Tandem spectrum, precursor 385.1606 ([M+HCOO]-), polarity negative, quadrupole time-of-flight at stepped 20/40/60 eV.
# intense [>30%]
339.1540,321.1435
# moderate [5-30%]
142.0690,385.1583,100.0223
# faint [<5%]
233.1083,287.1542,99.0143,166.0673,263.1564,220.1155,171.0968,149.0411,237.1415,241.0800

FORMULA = C17H25FN2O2S
FRAGMENTS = 339.1540 C17H24FN2O2S-; 321.1435 C17H22FN2OS-; 142.0690 C7H12NS-; 100.0223 C4H6NS-
SMILES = CC(C)(CNC(=O)CCc1cccc(F)c1)N1CCS(=O)CC1
NAME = 3-(3-fluorophenyl)-N-[2-methyl-2-(1-oxo-1lambda4-thiomorpholin-4-yl)propyl]propanamide
